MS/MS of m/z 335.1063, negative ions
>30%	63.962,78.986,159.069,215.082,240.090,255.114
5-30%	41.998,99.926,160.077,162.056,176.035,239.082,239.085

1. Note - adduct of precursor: [M-H]-
2. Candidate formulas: C15H22ClFO5 (-1.2 ppm), C11H18ClF5N4 (-1.3 ppm), C16H20N2O4S (-2.4 ppm), C12H13F5N6 (+4.1 ppm), C14H19F3N2O2S (+4.9 ppm); 42 CHNOPSFCl formulas within 5 ppm
3. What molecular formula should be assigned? C16H20N2O4S
4. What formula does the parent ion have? C16H19N2O4S-
5. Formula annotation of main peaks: 255.114 C15H15N2O2-, 215.082 C12H11N2O2-, 78.986 CH3O2S-
6. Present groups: amide, lactam, sulfone, benzene ring, pyrrolidine
7. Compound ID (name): 5-(3-methanesulfonylpyrrolidine-1-carbonyl)-3,3-dimethyl-2,3-dihydro-1H-indol-2-one
8. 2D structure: C1CC(S(C)(=O)=O)CN1C(=O)c1ccc2c(c1)C(C)(C)C(=O)N2
9. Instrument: Orbitrap ID-X
10. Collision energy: NCE 60%
